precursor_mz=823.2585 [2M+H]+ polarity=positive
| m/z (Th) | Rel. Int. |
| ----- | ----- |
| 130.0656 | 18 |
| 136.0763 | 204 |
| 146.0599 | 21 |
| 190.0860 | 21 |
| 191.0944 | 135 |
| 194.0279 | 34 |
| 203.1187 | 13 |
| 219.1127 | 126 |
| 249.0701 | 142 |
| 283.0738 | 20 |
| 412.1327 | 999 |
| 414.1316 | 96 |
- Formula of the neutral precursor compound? C21H21N3O4S
- Structure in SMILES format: COc1ccccc1N1CCC(N(C)S(=O)(=O)c2cccc3cnccc23)C1=O
- What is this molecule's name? N-[1-(2-methoxyphenyl)-2-oxopyrrolidin-3-yl]-N-methylisoquinoline-5-sulfonamide
- Instrument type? Bruker timsTOF Pro 2
- Energy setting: 60 eV
- CCS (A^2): 278.5
